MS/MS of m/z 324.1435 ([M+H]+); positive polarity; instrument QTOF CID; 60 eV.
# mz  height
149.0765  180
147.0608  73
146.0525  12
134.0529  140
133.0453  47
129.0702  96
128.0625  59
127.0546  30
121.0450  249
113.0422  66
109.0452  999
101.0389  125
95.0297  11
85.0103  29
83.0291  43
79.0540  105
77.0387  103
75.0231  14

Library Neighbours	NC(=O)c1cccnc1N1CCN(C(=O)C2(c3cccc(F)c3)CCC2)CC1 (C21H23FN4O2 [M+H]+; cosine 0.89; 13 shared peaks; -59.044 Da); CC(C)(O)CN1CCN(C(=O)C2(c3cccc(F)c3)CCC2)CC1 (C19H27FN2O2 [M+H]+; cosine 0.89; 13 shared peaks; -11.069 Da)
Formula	C17H22FNO2S
Groups	amide, alcohol, thioether, benzene ring, aryl fluoride
Smiles	O=C(NCC1(O)CCSCC1)C1(c2cccc(F)c2)CCC1
